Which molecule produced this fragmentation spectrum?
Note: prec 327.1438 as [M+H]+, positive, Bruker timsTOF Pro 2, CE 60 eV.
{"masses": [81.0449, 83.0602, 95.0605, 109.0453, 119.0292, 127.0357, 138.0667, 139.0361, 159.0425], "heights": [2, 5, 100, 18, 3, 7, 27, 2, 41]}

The [M+H]+ assignment implies a neutral mass of 327.1438 - 1.0073 = 326.1365 Da.
Formula: C15H17F3N4O, +3.3 ppm, RDBE 8 (one of 47 candidates at 10 ppm).
Here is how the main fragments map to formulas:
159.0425 C8H6F3+, loss of C7H12N4O
138.0667 C6H8N3O+, loss of C9H10F3N
127.0357 C7H5F2+, loss of C8H13FN4O
109.0453 C7H6F+, loss of C8H12F2N4O
95.0605 C5H7N2+, loss of C10H11F3N2O
83.0602 C4H7N2+, loss of C11H11F3N2O
Taken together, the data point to c1(C(F)(F)F)ccc(CN(C)C(=O)NCc2ccnn2C)cc1 (C15H17F3N4O).
